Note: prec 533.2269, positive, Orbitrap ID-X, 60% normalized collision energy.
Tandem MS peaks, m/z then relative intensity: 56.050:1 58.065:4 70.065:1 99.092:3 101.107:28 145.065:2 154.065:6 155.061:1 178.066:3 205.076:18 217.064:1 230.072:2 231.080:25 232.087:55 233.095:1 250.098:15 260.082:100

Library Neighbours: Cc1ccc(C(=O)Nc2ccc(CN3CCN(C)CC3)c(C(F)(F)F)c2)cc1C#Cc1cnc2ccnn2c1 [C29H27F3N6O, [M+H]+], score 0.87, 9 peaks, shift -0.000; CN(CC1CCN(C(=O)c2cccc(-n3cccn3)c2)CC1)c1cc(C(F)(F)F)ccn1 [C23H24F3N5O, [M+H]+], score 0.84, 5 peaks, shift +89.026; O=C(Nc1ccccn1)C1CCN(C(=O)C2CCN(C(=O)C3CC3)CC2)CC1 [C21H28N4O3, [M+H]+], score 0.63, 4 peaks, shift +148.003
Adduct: [M+H]+
Formula: C29H27F3N6O
Fragments: 260.082 C16H10N3O+; 232.087 C15H10N3+; 101.107 C5H13N2+; 99.092 C5H11N2+; 58.065 C3H8N+
Rdbe: 18
Class: Anilides
Smiles: Cc1ccc(C(=O)Nc2ccc(CN3CCN(C)CC3)c(C(F)(F)F)c2)cc1C#Cc1cnc2cccnn12
Name: Ponatinib
